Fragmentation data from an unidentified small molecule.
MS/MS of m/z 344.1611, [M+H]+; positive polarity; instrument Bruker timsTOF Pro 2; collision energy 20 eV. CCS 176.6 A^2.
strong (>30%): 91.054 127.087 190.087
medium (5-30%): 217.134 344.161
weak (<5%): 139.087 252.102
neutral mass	343.1532
precursor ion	C18H22N3O4+
fragments	217.134 C13H17N2O+, 190.087 C11H12NO2+, 127.087 C6H11N2O+, 91.054 C7H7+
diagnostic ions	91.054 = benzyl/tropylium
formula	C18H21N3O4
rdbe	10
groups	amide, lactam, benzene ring, morpholine
smiles	Cc1cc(CN(C)C(=O)C2COCC(=O)N2Cc2ccccc2)no1
